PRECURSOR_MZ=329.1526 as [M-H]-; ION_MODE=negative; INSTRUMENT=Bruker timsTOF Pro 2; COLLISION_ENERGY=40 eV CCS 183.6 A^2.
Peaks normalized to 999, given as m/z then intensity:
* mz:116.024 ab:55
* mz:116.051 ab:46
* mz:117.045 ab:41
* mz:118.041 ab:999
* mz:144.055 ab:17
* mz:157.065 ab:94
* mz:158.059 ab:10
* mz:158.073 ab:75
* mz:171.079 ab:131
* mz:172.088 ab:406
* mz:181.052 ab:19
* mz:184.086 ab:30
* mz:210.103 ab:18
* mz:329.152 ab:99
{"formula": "C19H18N6", "smiles": "n1nc2n(c1Cc1ccccc1)CC(Nc1ncccc1C#N)CC2"}
